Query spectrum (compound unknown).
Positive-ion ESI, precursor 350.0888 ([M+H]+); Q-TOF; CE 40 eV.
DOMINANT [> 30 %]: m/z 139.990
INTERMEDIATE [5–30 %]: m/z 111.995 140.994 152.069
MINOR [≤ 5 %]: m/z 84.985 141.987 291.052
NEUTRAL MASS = 349.0805
PRECURSOR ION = C14H16ClF3N3O2+
FRAGMENTS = 291.052 C12H11ClF3N2O+, 152.069 C6H9F3N+
FORMULA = C14H15ClF3N3O2
RDBE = 7
GROUPS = amide; pyridine; piperidine; trifluoromethyl; aryl chloride
SMILES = N(C(C)=O)C1CCC(C(F)(F)F)N(C(=O)c2ccncc2Cl)C1
